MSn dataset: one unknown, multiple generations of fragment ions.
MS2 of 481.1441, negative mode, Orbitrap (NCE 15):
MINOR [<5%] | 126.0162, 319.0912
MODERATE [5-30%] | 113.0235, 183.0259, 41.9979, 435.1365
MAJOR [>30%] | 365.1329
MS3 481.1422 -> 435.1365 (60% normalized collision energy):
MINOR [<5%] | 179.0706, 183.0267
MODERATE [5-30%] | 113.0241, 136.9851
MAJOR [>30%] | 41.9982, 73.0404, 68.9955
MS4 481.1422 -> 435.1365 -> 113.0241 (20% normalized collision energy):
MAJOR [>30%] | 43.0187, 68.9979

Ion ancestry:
C19H24F3N2O9- -(CH2O2)-> C18H22F3N2O7- -(C13H17F3N2O4)-> C5H5O3-
adduct: [M+HCOO]-
formula: C18H23F3N2O7
smiles: CCOC(=O)C1C(c2cc(OC)c(OC)c(OC)c2)NC(=O)N(C)C1(O)C(F)(F)F
name: ethyl 6-hydroxy-1-methyl-2-oxo-6-(trifluoromethyl)-4-(3,4,5-trimethoxyphenyl)hexahydro-5-pyrimidinecarboxylate
